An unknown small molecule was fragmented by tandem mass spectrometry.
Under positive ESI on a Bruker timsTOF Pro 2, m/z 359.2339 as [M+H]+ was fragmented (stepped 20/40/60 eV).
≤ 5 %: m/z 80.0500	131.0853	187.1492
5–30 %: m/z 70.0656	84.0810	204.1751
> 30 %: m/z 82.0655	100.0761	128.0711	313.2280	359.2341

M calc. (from [M+H]+): 359.2339 - 1.0073 = 358.2266 Da
Formula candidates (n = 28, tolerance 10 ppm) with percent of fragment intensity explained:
C18H31FN2O4 -0.5 ppm, 82%
C21H30N2O3 +2.7 ppm, 99%
C15H31N6O2P +5.6 ppm, 99%
C18H34N2O3S -6.7 ppm, 82%
C14H27FN8O2 +7.0 ppm, 82%
Tie-break: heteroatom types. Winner C21H30N2O3 (+2.7 ppm, RDBE 8); runner-up C15H31N6O2P needs more element kinds.
Fragment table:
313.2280 C20H29N2O+, loss of formic acid (or H2O + CO) (CH2O2)
204.1751 C14H22N+, loss of C7H9NO3
128.0711 C6H10NO2+, loss of C15H21NO
100.0761 C5H10NO+, loss of C16H21NO2
84.0810 C5H10N+, loss of C16H21NO3
82.0655 C5H8N+, loss of C16H23NO3
70.0656 C4H8N+, loss of C17H23NO3; pyrrolinium (proline/pyrrolidine immonium)
Fragmentation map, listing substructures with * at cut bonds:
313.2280 *C1CCCN1CC(=O)N1CCCC1c1ccc(C(C)(C)C)cc1
204.1751 *N1CCCC1c1ccc(C(C)(C)C)cc1
128.0711 *CN1CCCC1C(=O)O
84.0810 *CN1CCCC1*
Taken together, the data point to CC(C)(C)c1ccc(C2CCCN2C(=O)CN2CCCC2C(=O)O)cc1 (C21H30N2O3).
